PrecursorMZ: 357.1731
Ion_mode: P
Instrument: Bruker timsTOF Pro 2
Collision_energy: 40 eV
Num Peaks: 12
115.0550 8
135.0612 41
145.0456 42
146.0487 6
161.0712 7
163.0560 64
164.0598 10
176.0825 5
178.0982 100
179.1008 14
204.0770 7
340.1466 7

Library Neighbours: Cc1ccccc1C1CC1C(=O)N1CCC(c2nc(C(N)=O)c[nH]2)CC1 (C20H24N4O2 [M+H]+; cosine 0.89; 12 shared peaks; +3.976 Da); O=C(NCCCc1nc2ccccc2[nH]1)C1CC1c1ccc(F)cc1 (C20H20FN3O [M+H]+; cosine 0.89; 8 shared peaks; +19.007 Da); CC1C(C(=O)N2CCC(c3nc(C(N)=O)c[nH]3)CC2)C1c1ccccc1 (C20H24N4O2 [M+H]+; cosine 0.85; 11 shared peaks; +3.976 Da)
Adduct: [M+H]+
Formula: C19H21FN4O2
Neutral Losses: H3N (ammonia) to 340.1466
Smiles: NC(=O)c1c[nH]c(C2CCN(C(=O)C3CC3c3ccccc3F)CC2)n1
